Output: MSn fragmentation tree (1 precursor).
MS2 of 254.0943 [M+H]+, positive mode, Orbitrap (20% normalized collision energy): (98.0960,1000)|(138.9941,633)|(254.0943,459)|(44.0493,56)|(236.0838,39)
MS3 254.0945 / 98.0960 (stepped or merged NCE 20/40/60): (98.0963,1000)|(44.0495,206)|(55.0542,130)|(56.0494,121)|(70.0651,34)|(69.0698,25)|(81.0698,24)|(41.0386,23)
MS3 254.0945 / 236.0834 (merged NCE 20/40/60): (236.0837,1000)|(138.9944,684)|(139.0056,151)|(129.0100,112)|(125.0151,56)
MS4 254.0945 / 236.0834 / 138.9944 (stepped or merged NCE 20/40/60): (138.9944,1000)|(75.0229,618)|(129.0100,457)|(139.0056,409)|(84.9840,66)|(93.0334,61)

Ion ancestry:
C13H17ClNO2+, minus C7H5ClO2 gives C6H12N+
C13H17ClNO2+, minus H2O gives C13H15ClNO+, minus C6H11N gives C7H4ClO+
{"formula": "C13H16ClNO2", "smiles": "O=C(c1ccc(Cl)cc1)N1CCCCC1CO"}
